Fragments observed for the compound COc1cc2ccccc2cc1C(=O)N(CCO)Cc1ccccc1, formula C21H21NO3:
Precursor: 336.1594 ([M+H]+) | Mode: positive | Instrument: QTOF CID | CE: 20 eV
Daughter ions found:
MINOR (<5%): [120.080 131.086 171.080]
INTERMEDIATE (5-30%): [91.054 134.097 180.103 336.160]
DOMINANT (>30%): [185.060]
Collision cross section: 179.8
